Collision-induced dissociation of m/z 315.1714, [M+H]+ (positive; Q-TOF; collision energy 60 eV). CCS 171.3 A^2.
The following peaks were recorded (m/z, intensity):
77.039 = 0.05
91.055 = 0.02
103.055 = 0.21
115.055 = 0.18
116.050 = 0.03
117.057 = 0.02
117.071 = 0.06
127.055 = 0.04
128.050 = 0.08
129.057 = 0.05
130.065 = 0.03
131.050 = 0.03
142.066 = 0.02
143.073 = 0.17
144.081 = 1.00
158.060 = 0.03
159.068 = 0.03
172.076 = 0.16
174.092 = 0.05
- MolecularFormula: C18H22N2O3
- Inferred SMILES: Cc1c(C(=O)N2CCCC(C)(O)C2)c2ccccc2n(C)c1=O
